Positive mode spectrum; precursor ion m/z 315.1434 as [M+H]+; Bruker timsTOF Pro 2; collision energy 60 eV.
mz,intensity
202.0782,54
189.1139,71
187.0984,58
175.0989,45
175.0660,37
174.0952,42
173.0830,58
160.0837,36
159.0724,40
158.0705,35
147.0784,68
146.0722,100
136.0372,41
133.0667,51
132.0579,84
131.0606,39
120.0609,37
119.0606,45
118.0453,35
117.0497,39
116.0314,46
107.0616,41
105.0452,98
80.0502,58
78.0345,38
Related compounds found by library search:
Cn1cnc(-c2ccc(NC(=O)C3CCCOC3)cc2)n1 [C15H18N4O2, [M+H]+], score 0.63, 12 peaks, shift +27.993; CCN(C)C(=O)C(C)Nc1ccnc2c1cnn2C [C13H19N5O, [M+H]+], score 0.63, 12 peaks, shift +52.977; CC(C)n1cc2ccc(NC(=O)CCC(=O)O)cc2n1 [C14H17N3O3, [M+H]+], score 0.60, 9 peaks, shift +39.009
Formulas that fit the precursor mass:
C13H24F2O4S (-0.7 ppm), C9H23N4O6P (+1.9 ppm), C14H17F3N4O (+2.2 ppm), C12H22F3N2O2P (-3.1 ppm), C17H16F2N4 (+5.8 ppm); 41 CHNOPSFCl formulas within 10 ppm
Which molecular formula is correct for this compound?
C14H17F3N4O
Structure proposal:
CCc1nnc(N2CCC(O)(C(F)(F)F)C2)c(C#N)c1CC
